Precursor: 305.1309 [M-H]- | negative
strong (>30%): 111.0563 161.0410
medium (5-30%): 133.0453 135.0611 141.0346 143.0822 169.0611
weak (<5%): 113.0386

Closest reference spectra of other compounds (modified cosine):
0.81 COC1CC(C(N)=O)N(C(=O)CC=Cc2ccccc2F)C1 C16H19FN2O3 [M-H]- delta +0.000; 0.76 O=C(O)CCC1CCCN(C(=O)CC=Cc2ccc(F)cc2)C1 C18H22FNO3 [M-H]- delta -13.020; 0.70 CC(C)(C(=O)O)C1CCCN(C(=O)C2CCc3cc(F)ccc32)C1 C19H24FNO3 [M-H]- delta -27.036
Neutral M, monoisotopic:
306.1380
What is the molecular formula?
C16H19FN2O3
Record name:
(2S,4S)-1-[4-(4-fluorophenyl)but-3-enoyl]-4-methoxypyrrolidine-2-carboxamide
Suggested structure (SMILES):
COC1CC(C(N)=O)N(C(=O)CC=Cc2ccc(F)cc2)C1
Which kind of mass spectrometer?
Bruker timsTOF Pro 2
Which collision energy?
40 eV
Collision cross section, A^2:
178.2
